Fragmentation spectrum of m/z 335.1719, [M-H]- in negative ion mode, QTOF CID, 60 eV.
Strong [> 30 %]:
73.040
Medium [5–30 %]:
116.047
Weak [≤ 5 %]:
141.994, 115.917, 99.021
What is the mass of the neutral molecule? 336.1798
Molecular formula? C16H24N4O4
What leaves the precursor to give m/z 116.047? C13H17NO2
In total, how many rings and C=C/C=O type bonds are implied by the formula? 7
Substructures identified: amide; urea; benzene ring
Please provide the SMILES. CC(C)(C)OCc1cccc(CNC(=O)NC(C(N)=O)C(N)=O)c1
